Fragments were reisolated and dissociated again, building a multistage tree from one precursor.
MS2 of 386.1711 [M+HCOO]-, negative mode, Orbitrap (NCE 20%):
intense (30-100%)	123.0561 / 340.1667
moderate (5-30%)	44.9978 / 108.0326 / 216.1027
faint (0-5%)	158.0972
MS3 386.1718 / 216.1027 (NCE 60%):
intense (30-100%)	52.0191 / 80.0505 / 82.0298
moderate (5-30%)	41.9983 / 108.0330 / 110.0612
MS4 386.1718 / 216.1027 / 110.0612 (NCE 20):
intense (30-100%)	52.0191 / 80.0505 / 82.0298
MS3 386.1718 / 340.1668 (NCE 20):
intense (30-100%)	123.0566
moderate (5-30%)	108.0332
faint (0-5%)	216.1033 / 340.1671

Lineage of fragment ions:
C20H24N3O5-, minus C7H10N2O3 gives C13H14NO2-, minus C7H6O gives C6H8NO-
C20H24N3O5-, minus CH2O2 gives C19H22N3O3-
FORMULA	C19H23N3O3
SMILES	COc1ccc(NC(=O)NC(CC2CCOC2)c2ccccc2)cn1
